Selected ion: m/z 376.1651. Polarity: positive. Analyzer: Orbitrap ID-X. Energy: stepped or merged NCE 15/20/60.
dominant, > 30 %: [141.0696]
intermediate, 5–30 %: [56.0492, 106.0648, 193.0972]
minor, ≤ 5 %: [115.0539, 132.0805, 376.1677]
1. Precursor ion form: [M+H]+
2. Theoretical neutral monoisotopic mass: 375.1583
3. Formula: C22H21N3O3
4. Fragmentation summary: 193.0972 C10H13N2O2+; 141.0696 C11H9+; 56.0492 C3H6N+
5. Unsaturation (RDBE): 14
6. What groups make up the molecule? urea, carbamate, benzene ring
7. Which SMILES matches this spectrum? O=C(NCc1cccc2ccccc12)NCC1CN(c2ccccc2)C(=O)O1
